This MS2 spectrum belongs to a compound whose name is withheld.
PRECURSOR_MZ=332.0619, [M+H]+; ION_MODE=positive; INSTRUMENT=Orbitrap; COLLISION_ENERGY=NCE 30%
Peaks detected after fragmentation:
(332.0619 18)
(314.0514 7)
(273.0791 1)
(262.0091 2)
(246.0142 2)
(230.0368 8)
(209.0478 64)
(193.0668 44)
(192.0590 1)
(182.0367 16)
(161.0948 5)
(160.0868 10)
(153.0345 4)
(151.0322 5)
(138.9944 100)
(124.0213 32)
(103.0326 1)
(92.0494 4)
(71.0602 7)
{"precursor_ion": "C16H15ClN3OS+", "fragments": "209.0478 C10H10ClN2O+, 193.0668 C9H11N3S+, 182.0367 C9H9ClNO+, 138.9944 C7H4ClO+, 124.0213 C6H6NS+", "formula": "C16H14ClN3OS", "groups": "amide; thioether; benzene ring; pyridine; aryl chloride", "smiles": "O=C(c1cccc(Cl)c1)N1CCN=C1SCc1cccnc1"}
